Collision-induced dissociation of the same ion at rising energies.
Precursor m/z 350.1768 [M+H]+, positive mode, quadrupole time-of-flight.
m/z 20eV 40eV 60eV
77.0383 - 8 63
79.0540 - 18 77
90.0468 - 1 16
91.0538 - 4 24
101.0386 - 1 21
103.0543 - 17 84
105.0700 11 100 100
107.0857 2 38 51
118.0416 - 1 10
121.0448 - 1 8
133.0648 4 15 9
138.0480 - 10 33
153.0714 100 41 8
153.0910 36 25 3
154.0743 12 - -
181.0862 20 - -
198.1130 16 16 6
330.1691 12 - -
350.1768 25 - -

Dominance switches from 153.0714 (C9H10FO+) to 105.0700 (C8H9+) across the collision energy range.
{"formula": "C19H24FNO4", "smiles": "COc1ccccc1C(CF)NC(=O)C12CCC(C(=O)O)(CC1)CC2", "name": "4-{[2-fluoro-1-(2-methoxyphenyl)ethyl]carbamoyl}bicyclo[2.2.2]octane-1-carboxylic acid"}
